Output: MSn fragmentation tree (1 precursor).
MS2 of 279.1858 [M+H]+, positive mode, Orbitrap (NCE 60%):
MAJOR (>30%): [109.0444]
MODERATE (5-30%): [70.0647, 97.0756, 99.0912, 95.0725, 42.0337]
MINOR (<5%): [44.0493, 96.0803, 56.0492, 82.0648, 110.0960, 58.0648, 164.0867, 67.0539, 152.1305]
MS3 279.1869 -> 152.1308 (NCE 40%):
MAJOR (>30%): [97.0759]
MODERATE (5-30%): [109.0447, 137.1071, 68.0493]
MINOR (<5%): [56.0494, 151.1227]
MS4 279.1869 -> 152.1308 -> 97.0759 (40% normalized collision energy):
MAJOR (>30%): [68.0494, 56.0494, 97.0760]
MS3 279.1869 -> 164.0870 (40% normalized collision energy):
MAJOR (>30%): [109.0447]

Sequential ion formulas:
C16H24FN2O+ -(C7H8FO)-> C9H16N2+ -(C4H7)-> C5H9N2+
C16H24FN2O+ -(C6H13NO)-> C10H11FN+
1. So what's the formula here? C16H23FN2O
2. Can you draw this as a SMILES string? C(c1ccccc1F)N1CCN(CC(O)C2CC2)CC1
